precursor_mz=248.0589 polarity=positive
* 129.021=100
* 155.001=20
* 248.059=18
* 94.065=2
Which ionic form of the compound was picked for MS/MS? [M+H]+. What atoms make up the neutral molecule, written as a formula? C12H10ClN3O. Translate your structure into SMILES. O=C(Nc1ccccc1)Nc1ccnc(Cl)c1. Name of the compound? Forchlorfenuron. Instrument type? Orbitrap ID-X. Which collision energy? NCE 20%.
